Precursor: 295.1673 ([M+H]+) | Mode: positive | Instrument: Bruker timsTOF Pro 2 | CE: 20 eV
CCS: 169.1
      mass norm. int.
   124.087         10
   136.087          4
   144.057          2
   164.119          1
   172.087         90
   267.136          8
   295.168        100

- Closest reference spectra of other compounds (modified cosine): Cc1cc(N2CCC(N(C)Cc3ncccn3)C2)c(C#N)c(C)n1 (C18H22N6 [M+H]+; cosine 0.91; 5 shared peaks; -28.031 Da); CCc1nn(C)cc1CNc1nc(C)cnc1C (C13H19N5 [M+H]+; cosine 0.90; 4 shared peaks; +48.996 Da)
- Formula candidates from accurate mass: C13H27FN2S2 (+0.2 ppm), C16H18N6 (+2.5 ppm), C8H19F5N6 (+3.0 ppm), C12H26N2O4S (-4.4 ppm), C10H23ClN6O2 (+9.9 ppm); 23 CHNOPSFCl formulas within 10 ppm
- Assigned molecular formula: C16H18N6
- Fragment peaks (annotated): 267.136 C14H15N6+, 172.087 C10H10N3+, 136.087 C7H10N3+, 124.087 C6H10N3+
- Neutral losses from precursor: C2H4 (ethylene) to 267.136
- Degrees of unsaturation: 11
- Structure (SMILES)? C(c1ncccn1)N(C)C1CCN(c2ccc(C#N)cn2)C1
